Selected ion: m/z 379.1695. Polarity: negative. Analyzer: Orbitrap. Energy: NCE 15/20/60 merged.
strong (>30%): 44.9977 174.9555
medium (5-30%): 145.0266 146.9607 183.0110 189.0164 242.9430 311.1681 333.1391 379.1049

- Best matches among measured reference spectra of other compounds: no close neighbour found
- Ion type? [M+HCOO]-
- Which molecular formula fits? C18H26N2O2S
- 2D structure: Cc1ccccc1C1CC(C)N(S(=O)(=O)CC(C)(C)CC#N)C1
